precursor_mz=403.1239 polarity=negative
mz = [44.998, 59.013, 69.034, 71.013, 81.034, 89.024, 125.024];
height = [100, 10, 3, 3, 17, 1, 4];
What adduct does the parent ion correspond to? [M+HCOO]-
Molecular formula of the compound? C16H22O9
Which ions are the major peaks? 125.024 C6H5O3-; 81.034 C5H5O-; 71.013 C3H3O2-; 59.013 C2H3O2-; 44.998 CHO2-
Which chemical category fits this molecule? Carbohydrates and carbohydrate conjugates
What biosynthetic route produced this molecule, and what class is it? Terpenoids / Monoterpenoids
Annotated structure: C=CC1C(OC2OC(CO)C(O)C(O)C2O)OC=C2C(=O)OCCC21
Which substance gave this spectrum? Sweroside
Which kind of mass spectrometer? Orbitrap ID-X
Collision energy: 60% (normalized)
